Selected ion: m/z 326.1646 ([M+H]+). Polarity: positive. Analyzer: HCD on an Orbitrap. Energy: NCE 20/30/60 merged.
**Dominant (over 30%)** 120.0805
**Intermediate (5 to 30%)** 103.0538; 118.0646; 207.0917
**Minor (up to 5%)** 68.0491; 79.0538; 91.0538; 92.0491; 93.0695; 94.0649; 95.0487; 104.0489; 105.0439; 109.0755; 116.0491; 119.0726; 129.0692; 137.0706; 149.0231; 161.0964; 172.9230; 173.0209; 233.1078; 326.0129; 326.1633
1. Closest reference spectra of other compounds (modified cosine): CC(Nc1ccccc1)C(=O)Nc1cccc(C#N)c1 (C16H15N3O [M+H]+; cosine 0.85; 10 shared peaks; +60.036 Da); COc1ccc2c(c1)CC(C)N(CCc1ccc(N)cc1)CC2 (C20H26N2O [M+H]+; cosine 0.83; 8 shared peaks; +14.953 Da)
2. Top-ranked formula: C22H19N3
3. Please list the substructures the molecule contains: aniline nitrogen; nitrile; benzene ring
4. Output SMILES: N#Cc1ccc(C2N(c3ccccc3)CCN2c2ccccc2)cc1
